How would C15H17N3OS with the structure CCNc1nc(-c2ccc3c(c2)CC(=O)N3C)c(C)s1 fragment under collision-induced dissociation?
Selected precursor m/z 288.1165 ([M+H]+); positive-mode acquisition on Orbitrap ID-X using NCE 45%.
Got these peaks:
61.010:14 62.018:12 174.091:8 185.083:13 203.040:20 216.048:8[C12H10NOS+] 217.056:8[C12H11NOS+] 218.063:12 226.097:23 258.070:15[C13H12N3OS+] 259.077:100[C13H13N3OS+] 260.085:13[C13H14N3OS+] 288.117:41[C15H18N3OS+]
